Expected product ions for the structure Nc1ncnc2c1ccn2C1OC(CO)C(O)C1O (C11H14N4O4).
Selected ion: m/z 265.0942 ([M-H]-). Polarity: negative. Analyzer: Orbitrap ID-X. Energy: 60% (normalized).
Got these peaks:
strong (>30%): 133.052 91.030
medium (5-30%): 106.041
